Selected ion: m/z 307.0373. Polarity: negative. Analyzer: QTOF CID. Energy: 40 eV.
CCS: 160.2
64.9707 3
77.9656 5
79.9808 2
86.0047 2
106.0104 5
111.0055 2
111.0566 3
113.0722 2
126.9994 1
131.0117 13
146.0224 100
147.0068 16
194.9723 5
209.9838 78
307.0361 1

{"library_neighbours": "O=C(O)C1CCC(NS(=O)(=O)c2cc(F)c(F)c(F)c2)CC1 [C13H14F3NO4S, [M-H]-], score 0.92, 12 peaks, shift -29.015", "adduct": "[M-H]-", "neutral_mass": "308.0442", "candidate_formulas": "C11H11F3N2O3S (+1.1 ppm), C14H13O6P (-1.3 ppm), C8H12F4N2O4S (-2.6 ppm), C6H12ClF3N6OS (+3.8 ppm), C10H9N6O4P (+7.4 ppm); 86 CHNOPSFCl formulas within 10 ppm", "formula": "C11H11F3N2O3S", "name": "3,4,5-trifluoro-N-(1-methyl-5-oxopyrrolidin-3-yl)benzene-1-sulfonamide", "smiles": "CN1CC(NS(=O)(=O)c2cc(F)c(F)c(F)c2)CC1=O"}
